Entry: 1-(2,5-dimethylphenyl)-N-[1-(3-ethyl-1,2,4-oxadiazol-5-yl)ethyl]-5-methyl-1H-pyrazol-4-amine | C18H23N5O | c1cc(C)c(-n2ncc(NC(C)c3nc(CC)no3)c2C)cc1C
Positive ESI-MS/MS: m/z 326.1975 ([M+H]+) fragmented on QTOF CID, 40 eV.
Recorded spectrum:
- ++ (5–30 %): 83.060 [C4H7N2+]	120.081	131.073	144.081	145.088	158.097	170.087	173.106 [C11H13N2+]	185.108 [C12H13N2+]	186.108	201.139	211.122 [C14H15N2+]
- +++ (> 30 %): 105.070 [C8H9+]	107.060 [C6H7N2+]	146.097	228.150 [C14H18N3+]
